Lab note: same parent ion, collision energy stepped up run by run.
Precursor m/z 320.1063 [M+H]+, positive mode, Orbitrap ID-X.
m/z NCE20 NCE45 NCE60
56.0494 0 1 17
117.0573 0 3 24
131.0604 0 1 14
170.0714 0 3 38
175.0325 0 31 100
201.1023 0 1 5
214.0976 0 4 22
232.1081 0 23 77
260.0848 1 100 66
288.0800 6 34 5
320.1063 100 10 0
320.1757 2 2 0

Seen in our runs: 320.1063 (C15H18N3O3S+) tops the low-energy scan, 175.0325 (C9H7N2S+) tops the high-energy scan.
1. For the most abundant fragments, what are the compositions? 288.0800 C14H14N3O2S+, 260.0848 C13H14N3OS+, 214.0976 C12H12N3O+, 175.0325 C9H7N2S+, 170.0714 C10H8N3+, 131.0604 C8H7N2+, 56.0494 C3H6N+
2. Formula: C15H17N3O3S
3. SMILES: COC(=O)CSc1nc(N2CCOCC2)c2ccccc2n1
